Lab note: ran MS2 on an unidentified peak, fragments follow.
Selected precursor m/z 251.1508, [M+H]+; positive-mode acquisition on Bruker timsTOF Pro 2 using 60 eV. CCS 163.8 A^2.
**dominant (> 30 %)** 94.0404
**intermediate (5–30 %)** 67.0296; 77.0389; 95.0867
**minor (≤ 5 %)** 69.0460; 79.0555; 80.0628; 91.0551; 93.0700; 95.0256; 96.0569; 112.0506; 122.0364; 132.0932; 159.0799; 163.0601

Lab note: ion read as [M+H]+, so M = 251.1508 - 1.0073 = 250.1435 Da.
Within 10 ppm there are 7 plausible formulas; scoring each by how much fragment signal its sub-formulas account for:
C12H18N4O2 +2.2 ppm, 100%
C9H19FN4O3 -2.4 ppm, 18%
C10H23N2O3P -4.4 ppm, 82%
C11H23ClN2O2 -5.1 ppm, 70%
C7H19ClN8 +5.6 ppm, 9%
Checked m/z 163.0601 again - fits C7H7N4O+ under C12H18N4O2, nothing fits under C10H23N2O3P.
On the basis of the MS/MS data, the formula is C12H18N4O2 (+2.2 ppm; 6 rings and double bonds).
With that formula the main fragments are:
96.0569 C4H6N3+, loss of C8H13NO2
95.0867 C7H11+, loss of C5H8N4O2
94.0404 C4H4N3+, loss of C8H15NO2
93.0700 C7H9+, loss of C5H10N4O2
79.0555 C6H7+, loss of C6H12N4O2
Q: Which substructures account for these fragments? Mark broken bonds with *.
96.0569 *c1nccnc1N
95.0867 *CC1CCCCC1*
94.0404 *c1nccnc1N
93.0700 *CC1CCCCC1*
The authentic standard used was 3-amino-N-{[(1S,2R)-2-hydroxycyclohexyl]methyl}pyrazine-2-carboxamide, C12H18N4O2, SMILES C(=O)(NCC1CCCCC1O)c1nccnc1N.
